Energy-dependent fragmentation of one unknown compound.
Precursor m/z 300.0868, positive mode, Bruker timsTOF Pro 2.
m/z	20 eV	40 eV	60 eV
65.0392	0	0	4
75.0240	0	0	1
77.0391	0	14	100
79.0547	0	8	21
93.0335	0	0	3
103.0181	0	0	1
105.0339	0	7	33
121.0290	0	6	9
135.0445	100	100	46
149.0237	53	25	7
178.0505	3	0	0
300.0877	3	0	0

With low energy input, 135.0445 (C8H7O2+) is the prominent product ion; with high energy input, 77.0391 (C6H5+) is.
{"adduct": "[M+H]+", "fragments": "149.0237 C8H5O3+, 135.0445 C8H7O2+, 105.0339 C7H5O+, 79.0547 C6H7+, 77.0391 C6H5+", "formula": "C16H13NO5", "smiles": "O=C(O)c1ccc(C(=O)NCc2cccc3c2OCO3)cc1"}
